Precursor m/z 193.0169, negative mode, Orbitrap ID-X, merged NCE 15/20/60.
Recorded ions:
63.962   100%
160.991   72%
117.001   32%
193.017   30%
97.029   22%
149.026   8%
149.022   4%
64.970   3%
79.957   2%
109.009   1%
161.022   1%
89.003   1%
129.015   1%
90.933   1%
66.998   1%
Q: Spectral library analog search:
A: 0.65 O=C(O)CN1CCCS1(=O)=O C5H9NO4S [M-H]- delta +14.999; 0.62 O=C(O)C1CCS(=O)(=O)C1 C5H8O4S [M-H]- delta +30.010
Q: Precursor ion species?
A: [M-H]-
Q: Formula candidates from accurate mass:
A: C7H3FN4O2 (+0.9 ppm), C8H7N2O2P (-1.7 ppm), C9H7ClN2O (-2.6 ppm), C7H11FOS2 (+3.3 ppm), C6H10O5S (-3.7 ppm)
Q: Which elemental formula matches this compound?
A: C6H10O5S
Q: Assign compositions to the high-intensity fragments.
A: 160.991 C5H5O4S-, 117.001 C4H5O2S-, 97.029 C5H5O2-, 64.970 HO2S-, 63.962 O2S-
Q: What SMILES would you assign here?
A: OC(=O)C1(OC)CCS(=O)(=O)C1
